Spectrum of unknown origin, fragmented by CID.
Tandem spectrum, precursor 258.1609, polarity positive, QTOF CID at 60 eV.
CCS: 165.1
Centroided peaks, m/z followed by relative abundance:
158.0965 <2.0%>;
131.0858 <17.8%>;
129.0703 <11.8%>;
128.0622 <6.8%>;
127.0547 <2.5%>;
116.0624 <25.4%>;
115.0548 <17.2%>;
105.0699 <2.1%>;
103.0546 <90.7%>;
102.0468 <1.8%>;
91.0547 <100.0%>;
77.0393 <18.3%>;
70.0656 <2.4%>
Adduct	[M+H]+
Formula	C15H19N3O
Smiles	Cc1nnc(CN2CCC(c3ccccc3)CC2)o1
